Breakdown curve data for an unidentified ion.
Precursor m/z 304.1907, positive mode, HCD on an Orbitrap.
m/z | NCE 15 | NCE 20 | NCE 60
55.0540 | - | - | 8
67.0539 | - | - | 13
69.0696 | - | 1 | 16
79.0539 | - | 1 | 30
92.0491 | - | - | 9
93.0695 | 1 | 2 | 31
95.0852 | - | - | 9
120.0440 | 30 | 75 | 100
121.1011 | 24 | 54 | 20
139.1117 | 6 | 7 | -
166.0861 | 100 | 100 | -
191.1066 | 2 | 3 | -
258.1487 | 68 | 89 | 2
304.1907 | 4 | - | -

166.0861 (C9H12NO2+) rules the low-energy spectrum, and 120.0440 (C7H6NO+) rules the high-energy one.
Question: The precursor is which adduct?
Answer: [M+H]+
Question: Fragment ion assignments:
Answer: 258.1487 C16H20NO2+; 166.0861 C9H12NO2+; 121.1011 C9H13+; 120.0440 C7H6NO+; 93.0695 C7H9+; 79.0539 C6H7+; 69.0696 C5H9+; 67.0539 C5H7+
Question: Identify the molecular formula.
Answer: C18H25NO3
Question: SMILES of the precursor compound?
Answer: CCOC(=O)c1ccccc1NC(=O)CCC1CCCCC1
